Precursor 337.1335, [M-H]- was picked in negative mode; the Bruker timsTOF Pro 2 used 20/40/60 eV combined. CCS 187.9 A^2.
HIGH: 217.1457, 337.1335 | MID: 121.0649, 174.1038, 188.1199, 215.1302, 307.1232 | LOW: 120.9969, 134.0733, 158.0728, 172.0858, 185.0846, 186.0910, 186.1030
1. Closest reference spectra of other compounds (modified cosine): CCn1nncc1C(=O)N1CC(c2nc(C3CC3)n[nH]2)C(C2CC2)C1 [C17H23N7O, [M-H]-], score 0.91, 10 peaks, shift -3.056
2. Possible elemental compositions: C15H22N4O3S (-1.4 ppm), C12H20F2N4O5 (+1.8 ppm), C11H23F4N2O3P (+7.5 ppm), C9H20FN8O3P (+8.2 ppm), C14H24ClF5O (-8.3 ppm); 54 CHNOPSFCl formulas within 10 ppm
3. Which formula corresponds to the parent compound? C15H22N4O3S
4. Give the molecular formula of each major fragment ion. 217.1457 C12H17N4-, 215.1302 C12H15N4-, 174.1038 C10H12N3-
5. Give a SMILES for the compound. O=S(=O)(C1COC1)N1CC(c2nc(C3CC3)n[nH]2)C(C2CC2)C1
6. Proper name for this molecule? 3-cyclopropyl-5-[(3R,4R)-4-cyclopropyl-1-(oxetane-3-sulfonyl)pyrrolidin-3-yl]-1H-1,2,4-triazole
